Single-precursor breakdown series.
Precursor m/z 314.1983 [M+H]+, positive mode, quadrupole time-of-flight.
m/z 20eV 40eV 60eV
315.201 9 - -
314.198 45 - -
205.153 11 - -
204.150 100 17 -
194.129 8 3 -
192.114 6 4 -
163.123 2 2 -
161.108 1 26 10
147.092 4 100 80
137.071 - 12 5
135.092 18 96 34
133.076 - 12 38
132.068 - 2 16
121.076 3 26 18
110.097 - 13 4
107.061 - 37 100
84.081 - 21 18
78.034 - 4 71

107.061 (C6H7N2+) becomes the base peak at high energy, while 204.150 (C12H18N3+) holds that role at low energy.
- Main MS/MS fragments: 204.150 C12H18N3+; 161.108 C10H13N2+; 147.092 C9H11N2+; 137.071 C7H9N2O+; 135.092 C8H11N2+; 133.076 C8H9N2+; 132.068 C8H8N2+; 121.076 C7H9N2+
- Formula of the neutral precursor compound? C17H23N5O
- Report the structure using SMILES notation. Cc1cc(O)nc(C(C)N2CCCN(c3ccccn3)CC2)n1
